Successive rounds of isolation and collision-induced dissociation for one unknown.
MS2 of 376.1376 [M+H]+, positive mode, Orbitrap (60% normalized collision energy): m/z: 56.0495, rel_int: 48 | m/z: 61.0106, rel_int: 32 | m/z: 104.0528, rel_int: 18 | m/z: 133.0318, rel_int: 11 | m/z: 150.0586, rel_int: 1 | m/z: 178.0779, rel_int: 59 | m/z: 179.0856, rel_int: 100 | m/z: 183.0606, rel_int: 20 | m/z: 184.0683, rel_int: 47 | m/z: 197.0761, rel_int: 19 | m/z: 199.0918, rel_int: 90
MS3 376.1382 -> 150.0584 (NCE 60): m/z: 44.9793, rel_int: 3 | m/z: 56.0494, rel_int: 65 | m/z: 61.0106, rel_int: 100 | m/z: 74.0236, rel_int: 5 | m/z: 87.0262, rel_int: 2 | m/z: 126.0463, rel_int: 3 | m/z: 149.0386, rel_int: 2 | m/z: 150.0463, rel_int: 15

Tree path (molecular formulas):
C20H23FNO3S+ -(C15H11FO)-> C5H12NO2S+
{"formula": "C20H22FNO3S", "smiles": "c1c(C(C)C(=O)NC(CCSC)C(=O)O)ccc(-c2ccccc2)c1F", "name": "Flurbiprofen L-methionine"}
